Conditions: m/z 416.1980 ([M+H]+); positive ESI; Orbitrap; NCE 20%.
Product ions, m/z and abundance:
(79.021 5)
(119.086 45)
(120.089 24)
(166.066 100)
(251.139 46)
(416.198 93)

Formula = C22H26FN3O4
Class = Piperazines
Name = Flesinoxan
Smiles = O1CC(CO)Oc2cccc(N3CCN(CCNC(=O)c4ccc(F)cc4)CC3)c21
